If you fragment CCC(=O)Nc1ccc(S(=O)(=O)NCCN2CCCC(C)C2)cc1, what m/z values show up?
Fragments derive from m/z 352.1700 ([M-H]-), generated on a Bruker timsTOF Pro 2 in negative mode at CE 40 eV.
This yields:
picco 92.0501: 6 [C6H6N-]; picco 107.0359: 2; picco 118.0304: 20 [C7H4NO-]; picco 133.0406: 7; picco 134.0244: 8;
picco 147.0689: 95 [C9H9NO-]; picco 148.0778: 69 [C9H10NO-]; picco 163.0609: 7; picco 197.0288: 5 [C9H9O3S-]; picco 212.0337: 8;
picco 288.2098: 7; picco 297.1263: 3 [C14H21N2O3S-]; picco 352.1691: 100 [C17H26N3O3S-]
CCS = 193.8
